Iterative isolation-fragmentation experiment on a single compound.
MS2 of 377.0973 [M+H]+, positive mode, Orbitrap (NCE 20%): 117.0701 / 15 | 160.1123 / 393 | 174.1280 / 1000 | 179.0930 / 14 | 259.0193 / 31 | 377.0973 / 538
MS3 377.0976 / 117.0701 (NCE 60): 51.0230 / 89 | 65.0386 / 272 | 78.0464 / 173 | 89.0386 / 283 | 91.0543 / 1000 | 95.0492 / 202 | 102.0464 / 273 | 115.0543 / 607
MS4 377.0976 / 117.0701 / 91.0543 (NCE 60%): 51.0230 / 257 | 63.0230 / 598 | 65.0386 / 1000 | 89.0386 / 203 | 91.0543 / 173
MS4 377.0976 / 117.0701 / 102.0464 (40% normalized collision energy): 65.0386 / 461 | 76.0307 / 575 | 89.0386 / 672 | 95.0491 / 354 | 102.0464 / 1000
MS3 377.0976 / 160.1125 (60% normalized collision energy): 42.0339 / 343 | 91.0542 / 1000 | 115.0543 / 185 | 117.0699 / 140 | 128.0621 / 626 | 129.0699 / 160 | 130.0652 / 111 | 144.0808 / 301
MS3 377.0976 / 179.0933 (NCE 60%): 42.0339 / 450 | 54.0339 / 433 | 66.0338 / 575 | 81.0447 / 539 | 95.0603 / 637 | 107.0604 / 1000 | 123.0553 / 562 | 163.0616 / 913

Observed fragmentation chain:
C17H22BrN4O+, minus C8H13BrN4O gives C9H9+, minus C2H2 gives C7H7+
C17H22BrN4O+, minus C8H13BrN4O gives C9H9+, minus CH3 gives C8H6+
C17H22BrN4O+, minus C6H8BrN3O gives C11H14N+
C17H22BrN4O+, minus C9H11Br gives C8H11N4O+
FORMULA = C17H21BrN4O
SMILES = c1(C2CC(Nc3cnn(C)c(=O)c3Br)CN(C)C2)ccccc1
